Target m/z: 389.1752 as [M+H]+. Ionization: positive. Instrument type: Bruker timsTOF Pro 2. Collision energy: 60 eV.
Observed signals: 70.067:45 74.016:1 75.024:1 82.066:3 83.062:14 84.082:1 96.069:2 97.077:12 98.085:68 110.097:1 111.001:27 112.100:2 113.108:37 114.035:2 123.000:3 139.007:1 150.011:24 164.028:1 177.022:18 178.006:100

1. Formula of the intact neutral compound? C20H25ClN4O2
2. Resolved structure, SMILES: Cc1onc(-c2cccc(Cl)c2)c1C(=O)N1CC(CN2CCN(C)CC2)C1
